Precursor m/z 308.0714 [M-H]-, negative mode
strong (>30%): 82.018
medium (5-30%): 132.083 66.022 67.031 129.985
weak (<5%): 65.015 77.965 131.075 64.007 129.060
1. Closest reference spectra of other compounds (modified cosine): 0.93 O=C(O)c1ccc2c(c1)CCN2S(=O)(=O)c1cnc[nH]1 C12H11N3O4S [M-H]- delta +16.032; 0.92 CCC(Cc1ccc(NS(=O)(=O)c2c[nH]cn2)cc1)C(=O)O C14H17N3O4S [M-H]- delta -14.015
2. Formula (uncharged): C13H15N3O4S
3. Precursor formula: C13H14N3O4S-
4. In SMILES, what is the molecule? O=S(=O)(Nc1ccc(CC(C)C(=O)O)cc1)c1c[nH]cn1
5. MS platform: Bruker timsTOF Pro 2
6. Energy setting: 60 eV
7. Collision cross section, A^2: 158.7
